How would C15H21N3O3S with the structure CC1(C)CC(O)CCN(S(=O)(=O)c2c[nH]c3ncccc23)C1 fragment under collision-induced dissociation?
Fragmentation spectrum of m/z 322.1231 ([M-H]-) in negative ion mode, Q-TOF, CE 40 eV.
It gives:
115.0300	49	C7H3N2-
116.0379	999	C7H4N2-
132.0327	663
179.9996	892	C7H4N2O2S-
322.1243	374	C15H20N3O3S-
